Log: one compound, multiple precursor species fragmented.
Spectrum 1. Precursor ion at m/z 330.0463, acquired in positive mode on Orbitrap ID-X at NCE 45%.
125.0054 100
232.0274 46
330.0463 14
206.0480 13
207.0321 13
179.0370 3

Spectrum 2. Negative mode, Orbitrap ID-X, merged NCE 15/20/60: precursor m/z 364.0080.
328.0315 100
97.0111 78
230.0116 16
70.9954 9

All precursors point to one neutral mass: 329.0390 from 330.0463 as [M+H]+, 329.0386 from 364.0080 as [M+Cl]-.
Q: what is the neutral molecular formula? C16H12ClN3OS. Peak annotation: from the [M+H]+ precursor, 232.0274 C11H7ClN3O+, 206.0480 C10H9ClN3+, 125.0054 C6H5OS+. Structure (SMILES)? Cc1ccsc1C(=O)Nc1cnc(-c2ccc(Cl)cc2)nc1.
